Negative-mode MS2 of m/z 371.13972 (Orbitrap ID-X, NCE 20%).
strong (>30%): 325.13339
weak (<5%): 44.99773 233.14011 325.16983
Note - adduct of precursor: [M+HCOO]-
Which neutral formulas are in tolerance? C12H16F2N8O (0.0 ppm), C14H28ClO4P (+0.4 ppm), C14H22N4O3S (+0.8 ppm), C17H18F4N2 (+2.8 ppm), C16H23ClF4 (-2.8 ppm); 22 CHNOPSFCl formulas within 5 ppm
Provide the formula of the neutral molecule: C14H22N4O3S
Annotate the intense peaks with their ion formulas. 325.13339 C14H21N4O3S-
List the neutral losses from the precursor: CH2O2 (formic acid from the adduct) to 325.13339
Please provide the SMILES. CCc1ncncc1C(=O)NC1CCN(S(=O)(=O)CC)CC1
